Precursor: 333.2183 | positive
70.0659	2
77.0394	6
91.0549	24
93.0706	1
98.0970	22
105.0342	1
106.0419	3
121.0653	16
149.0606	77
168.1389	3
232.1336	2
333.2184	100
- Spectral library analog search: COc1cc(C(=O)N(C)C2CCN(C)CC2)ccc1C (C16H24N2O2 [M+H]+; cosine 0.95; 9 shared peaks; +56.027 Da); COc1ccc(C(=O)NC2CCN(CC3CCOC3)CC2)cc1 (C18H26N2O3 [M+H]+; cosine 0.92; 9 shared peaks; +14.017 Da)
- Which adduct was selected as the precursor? [M+H]+
- Suggest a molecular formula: C19H28N2O3
- Key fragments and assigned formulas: 149.0606 C9H9O2+; 121.0653 C8H9O+; 98.0970 C6H12N+; 91.0549 C7H7+; 77.0394 C6H5+
- Motif-indicating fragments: 77.0394 = phenyl
- What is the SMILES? COc1cc(C(=O)NC2CCN(CC3CCOC3)CC2)ccc1C
- Instrument: Bruker timsTOF Pro 2
- Which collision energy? 20/40/60 eV combined
- CCS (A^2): 186.9
